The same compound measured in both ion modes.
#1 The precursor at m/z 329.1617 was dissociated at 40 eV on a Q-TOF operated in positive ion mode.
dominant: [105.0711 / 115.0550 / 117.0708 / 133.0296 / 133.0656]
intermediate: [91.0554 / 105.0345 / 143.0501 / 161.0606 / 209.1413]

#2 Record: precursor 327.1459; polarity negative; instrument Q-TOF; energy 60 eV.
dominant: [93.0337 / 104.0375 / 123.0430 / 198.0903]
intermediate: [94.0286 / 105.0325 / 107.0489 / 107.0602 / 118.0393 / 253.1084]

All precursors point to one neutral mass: 328.1544 from 329.1617 as [M+H]+, 328.1532 from 327.1459 as [M-H]-.
What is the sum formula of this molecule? C17H20N4O3. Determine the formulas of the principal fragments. from the [M-H]- precursor, 253.1084 C14H13N4O-, 107.0602 C6H7N2-, 107.0489 C7H7O-, 94.0286 C5H4NO-, 93.0337 C6H5O-. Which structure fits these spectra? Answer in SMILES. c1ccc(OC2CC2)c(C(=O)N2CC(OC)C(c3c[nH]nn3)C2)c1.
